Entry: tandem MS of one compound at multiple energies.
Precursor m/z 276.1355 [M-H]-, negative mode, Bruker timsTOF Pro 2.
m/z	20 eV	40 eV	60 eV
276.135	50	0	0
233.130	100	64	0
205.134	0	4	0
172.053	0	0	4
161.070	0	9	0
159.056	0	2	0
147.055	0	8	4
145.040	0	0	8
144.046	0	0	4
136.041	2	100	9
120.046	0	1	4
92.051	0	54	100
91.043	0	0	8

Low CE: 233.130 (C13H17N2O2-) most intense. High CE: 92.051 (C6H6N-) most intense.
1. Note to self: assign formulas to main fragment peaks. 233.130 C13H17N2O2-; 92.051 C6H6N-
2. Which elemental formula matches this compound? C14H19N3O3
3. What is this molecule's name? [3-(3,3-dimethylmorpholine-4-carbonyl)phenyl]urea
4. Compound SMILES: CC1(C)COCCN1C(=O)c1cccc(NC(N)=O)c1
